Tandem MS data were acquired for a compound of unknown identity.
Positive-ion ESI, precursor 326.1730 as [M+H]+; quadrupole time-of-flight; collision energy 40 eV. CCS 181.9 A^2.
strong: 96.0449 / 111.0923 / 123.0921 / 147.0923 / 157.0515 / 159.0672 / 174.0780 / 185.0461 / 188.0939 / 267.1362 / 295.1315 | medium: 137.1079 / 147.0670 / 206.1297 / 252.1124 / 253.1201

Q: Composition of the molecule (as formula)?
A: C16H19N7O
Q: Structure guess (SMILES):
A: Cc1nn(C)c(C)c1C1C(Nc2cnc(C#N)cn2)CC(=O)N1C
